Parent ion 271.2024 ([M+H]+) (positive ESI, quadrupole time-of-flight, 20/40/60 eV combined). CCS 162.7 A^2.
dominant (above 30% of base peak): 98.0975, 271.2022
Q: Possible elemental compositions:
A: C14H26N2O3 (+2.9 ppm), C12H23FN6 (-6.3 ppm), C14H26F4 (-7.2 ppm), C7H23FN8O2 (+8.6 ppm)
Q: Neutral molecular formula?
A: C14H26N2O3
Q: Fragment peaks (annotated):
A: 98.0975 C6H12N+
Q: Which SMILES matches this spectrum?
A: CCN(CC(=O)N1CC(OC)CC1COC)C1CC1
Q: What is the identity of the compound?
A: 2-[cyclopropyl(ethyl)amino]-1-[(2S,4S)-4-methoxy-2-(methoxymethyl)pyrrolidin-1-yl]ethan-1-one
